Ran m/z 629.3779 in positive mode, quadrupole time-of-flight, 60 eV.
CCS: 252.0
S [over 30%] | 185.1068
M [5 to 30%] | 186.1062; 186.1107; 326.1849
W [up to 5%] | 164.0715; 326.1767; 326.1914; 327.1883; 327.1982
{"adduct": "[2M+Na]+", "neutral_mass": "303.1947", "formula": "C17H25N3O2", "precursor_ion": "C34H50N6NaO4+", "fragments": "326.1849 C17H25N3NaO2+", "rdbe": "7", "smiles": "Cc1cccc(C2CCCN2C(=O)NCC2CCCOC2)n1"}
